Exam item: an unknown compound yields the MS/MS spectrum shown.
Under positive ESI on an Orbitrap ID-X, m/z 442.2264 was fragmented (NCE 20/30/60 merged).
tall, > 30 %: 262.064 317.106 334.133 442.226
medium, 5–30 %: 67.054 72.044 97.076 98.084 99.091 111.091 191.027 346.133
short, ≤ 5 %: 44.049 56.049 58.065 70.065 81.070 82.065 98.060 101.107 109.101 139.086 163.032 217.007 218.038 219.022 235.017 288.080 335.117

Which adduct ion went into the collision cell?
[M+H]+
What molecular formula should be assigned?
C23H31N5O2S
Structure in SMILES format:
CN1CCN(C(=O)c2cc(-c3cccs3)n(CC(=O)NCCC3=CCCCC3)n2)CC1
